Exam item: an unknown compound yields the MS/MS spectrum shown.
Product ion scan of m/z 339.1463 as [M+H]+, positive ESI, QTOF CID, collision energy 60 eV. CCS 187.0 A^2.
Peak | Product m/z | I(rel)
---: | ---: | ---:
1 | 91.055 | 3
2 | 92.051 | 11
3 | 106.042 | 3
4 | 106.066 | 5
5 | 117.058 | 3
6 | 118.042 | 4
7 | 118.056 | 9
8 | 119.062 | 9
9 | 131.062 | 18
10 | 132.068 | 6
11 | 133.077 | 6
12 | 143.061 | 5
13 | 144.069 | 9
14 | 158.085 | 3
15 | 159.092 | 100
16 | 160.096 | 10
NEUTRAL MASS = 338.1379
FRAGMENTS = 159.092 C10H11N2+, 144.069 C9H8N2+, 131.062 C8H7N2+, 119.062 C7H7N2+, 92.051 C6H6N+
FORMULA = C18H18N4O3
RDBE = 12
SMILES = Cc1cc(C(=O)NCCc2nc3ccccc3n2C)ccc1[N+](=O)[O-]
